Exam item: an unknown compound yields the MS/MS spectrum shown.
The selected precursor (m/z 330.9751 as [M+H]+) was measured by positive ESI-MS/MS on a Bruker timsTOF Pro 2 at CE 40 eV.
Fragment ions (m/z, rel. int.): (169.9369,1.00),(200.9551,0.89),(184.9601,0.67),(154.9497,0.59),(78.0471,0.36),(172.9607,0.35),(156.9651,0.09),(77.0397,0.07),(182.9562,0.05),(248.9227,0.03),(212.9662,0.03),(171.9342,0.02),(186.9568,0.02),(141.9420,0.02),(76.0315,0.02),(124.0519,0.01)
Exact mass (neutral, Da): 329.9674. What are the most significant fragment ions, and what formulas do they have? 184.9601 C7H6BrO+; 169.9369 C6H3BrO+; 154.9497 C6H4Br+. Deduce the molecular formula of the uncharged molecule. C11H11BrN2O3S. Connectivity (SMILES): c1cc(S(=O)(=O)n2ccc(C)n2)c(OC)cc1Br. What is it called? 1-(4-bromo-2-methoxybenzenesulfonyl)-3-methyl-1H-pyrazole.
